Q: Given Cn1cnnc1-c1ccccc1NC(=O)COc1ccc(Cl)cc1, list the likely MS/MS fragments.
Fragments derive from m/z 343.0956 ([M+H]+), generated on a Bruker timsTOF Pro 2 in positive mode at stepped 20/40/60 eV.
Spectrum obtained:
- big peaks: 187.099 343.097
- mid-size peaks: 77.040 111.000 113.016 117.058 118.066 132.069 141.011 158.072 160.085 173.083 175.099 198.091 215.094 315.102
- small peaks: 131.063 133.068 145.073 146.072
CCS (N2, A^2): 177.6
